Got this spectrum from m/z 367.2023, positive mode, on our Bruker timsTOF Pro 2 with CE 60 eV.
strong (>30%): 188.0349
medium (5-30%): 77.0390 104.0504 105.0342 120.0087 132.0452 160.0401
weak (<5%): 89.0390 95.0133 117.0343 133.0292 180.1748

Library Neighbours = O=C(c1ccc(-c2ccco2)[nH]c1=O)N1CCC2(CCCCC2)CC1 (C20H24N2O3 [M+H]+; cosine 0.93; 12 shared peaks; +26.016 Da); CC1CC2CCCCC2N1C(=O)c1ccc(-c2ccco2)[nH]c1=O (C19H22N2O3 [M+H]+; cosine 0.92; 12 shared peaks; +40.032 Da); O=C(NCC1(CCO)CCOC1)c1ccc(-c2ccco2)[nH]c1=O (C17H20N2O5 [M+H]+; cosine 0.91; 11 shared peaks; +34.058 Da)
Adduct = [M+H]+
Neutral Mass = 366.1943
Formula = C22H26N2O3
Smiles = O=C(c1ccc(-c2ccco2)[nH]c1=O)N1CCCC1CC1CC2CCC1C2
